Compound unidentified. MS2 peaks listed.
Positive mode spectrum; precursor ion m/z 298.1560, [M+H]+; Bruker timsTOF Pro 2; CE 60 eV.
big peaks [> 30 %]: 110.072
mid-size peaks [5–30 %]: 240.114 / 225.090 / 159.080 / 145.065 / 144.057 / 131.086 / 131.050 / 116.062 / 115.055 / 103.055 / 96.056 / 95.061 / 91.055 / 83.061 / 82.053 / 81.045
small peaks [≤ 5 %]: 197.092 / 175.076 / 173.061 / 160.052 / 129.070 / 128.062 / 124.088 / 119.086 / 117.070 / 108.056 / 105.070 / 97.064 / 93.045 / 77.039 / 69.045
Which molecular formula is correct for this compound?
C17H19N3O2
Which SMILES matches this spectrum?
CCc1ccc2c(CN(C)c3ccn(C)n3)cc(=O)oc2c1
